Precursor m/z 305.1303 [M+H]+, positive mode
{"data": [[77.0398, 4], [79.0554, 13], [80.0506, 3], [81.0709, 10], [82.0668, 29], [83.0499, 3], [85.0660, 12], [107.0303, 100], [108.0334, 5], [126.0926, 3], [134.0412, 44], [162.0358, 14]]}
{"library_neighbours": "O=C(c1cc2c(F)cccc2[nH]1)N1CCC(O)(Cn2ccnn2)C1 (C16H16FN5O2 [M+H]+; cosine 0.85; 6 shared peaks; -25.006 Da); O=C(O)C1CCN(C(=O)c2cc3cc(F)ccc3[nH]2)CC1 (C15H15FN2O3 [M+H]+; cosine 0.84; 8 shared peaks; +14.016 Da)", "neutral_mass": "304.1223", "formula": "C16H17FN2O3", "precursor_ion": "C16H18FN2O3+", "fragments": "162.0358 C9H5FNO+, 134.0412 C8H5FN+, 85.0660 C5H9O+, 82.0668 C5H8N+, 81.0709 C6H9+", "rdbe": "9", "groups": "carboxylic acid; amide; benzene ring; indole; piperidine; aryl fluoride", "smiles": "c1ccc2[nH]c(C(=O)N3CCC(CC(=O)O)CC3)cc2c1F", "instrument": "Bruker timsTOF Pro 2", "collision_energy": "60 eV", "ccs": "173.4"}
